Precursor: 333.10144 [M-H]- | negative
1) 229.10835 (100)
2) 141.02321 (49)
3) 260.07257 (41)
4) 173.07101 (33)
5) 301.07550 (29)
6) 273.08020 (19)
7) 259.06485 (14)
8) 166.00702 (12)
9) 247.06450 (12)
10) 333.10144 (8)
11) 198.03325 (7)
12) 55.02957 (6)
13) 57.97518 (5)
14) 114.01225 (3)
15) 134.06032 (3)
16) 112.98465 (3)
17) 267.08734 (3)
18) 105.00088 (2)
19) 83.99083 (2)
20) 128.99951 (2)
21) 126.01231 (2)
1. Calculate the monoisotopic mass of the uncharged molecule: 334.1100
2. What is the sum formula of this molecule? C15H18N4O3S
3. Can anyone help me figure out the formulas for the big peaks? 301.07550 C14H13N4O2S-, 229.10835 C12H13N4O-, 141.02321 C4H5N4S-
4. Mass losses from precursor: CH4O (methanol) to 301.07550
5. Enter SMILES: COC(=O)CSc1nnc(CNC(=O)c2cccc(C)c2)n1C
6. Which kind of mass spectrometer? Orbitrap ID-X
7. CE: NCE 30%
